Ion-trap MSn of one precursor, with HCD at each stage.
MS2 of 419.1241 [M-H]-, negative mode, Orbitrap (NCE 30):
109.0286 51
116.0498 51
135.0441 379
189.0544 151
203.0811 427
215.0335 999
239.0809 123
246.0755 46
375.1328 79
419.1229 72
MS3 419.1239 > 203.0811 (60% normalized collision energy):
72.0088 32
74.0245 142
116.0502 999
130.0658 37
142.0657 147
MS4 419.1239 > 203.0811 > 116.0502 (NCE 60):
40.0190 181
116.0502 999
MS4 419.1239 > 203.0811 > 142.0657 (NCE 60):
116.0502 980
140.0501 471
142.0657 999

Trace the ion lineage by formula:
C23H19N2O6- -(C12H8O4)-> C11H11N2O2- -(C3H5NO2)-> C8H6N-
C23H19N2O6- -(C12H8O4)-> C11H11N2O2- -(CH3NO2)-> C10H8N-
What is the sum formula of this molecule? C23H20N2O6. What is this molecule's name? EiM07-20340. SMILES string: Cc1c(CC(=O)NC(Cc2c[nH]c3ccccc23)C(=O)O)c(=O)oc2cc(O)ccc12.
